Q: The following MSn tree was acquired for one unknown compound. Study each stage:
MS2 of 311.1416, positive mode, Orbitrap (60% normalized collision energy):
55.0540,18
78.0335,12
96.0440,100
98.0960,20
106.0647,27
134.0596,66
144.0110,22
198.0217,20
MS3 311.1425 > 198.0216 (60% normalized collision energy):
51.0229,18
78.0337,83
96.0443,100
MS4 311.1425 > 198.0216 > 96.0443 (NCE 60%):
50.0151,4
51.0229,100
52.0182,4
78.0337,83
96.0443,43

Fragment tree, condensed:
C15H23N2O3S+ -(C7H15N)-> C8H8NO3S+ -(C3H2O2S)-> C5H6NO+
Adduct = [M+H]+
Formula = C15H22N2O3S
Smiles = C1CCC(N(C)C(=O)C(C)S(=O)(=O)c2ccccn2)CC1
